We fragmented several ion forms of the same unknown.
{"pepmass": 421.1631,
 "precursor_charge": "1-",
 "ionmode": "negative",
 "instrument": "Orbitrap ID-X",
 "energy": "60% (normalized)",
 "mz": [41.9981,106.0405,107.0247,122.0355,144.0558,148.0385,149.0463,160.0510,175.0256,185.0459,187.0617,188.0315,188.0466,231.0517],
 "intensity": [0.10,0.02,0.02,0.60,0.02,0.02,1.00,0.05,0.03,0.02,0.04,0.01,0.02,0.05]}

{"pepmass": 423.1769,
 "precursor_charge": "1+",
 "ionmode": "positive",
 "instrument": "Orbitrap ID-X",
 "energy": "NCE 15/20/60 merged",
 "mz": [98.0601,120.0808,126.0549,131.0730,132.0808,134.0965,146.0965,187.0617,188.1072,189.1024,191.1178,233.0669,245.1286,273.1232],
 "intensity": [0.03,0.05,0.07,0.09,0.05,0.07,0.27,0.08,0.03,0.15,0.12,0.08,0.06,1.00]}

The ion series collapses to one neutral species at 422.1704 from 421.1631 as [M-H]-; 422.1696 from 423.1769 as [M+H]+.
Question: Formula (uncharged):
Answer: C21H22N6O4
Question: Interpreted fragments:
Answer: from the [M-H]- precursor, 231.0517 C10H7N4O3-; 187.0617 C9H7N4O-; 149.0463 C6H5N4O-; 41.9981 CNO-
Question: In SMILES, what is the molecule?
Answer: Cc1ccc(N2CCN(C(=O)CCC(=O)Nc3ccc4[nH]c(=O)[nH]c4n3)CC2=O)cc1
